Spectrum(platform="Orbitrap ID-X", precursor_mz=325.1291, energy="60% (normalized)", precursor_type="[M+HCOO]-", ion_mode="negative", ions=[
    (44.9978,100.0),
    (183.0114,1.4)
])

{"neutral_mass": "280.1311", "formula": "C15H20O5", "rdbe": "6", "class": "Terpene lactones", "smiles": "C(=O)C1CCC(O)C2(C)CC(O)C3C(=C)C(=O)OC3C12", "reported_from": "Centaurea zuccariniana"}
